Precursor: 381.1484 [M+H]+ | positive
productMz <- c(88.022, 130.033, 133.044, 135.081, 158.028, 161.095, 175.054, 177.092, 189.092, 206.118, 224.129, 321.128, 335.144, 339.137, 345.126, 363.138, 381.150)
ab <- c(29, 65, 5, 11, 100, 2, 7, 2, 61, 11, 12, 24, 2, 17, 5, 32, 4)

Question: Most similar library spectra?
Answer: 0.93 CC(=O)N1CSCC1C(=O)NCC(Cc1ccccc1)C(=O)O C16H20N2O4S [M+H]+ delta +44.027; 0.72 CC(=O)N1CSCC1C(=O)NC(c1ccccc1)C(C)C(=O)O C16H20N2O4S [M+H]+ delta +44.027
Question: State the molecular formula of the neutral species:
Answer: C18H24N2O5S
Question: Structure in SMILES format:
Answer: CCOc1ccc(CC(CNC(=O)C2CSCN2C(C)=O)C(=O)O)cc1
Question: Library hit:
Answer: 3-[(3-acetyl-1,3-thiazolidin-4-yl)formamido]-2-[(4-ethoxyphenyl)methyl]propanoic acid
Question: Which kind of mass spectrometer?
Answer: Bruker timsTOF Pro 2
Question: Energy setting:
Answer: 20 eV
Question: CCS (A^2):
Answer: 179.9
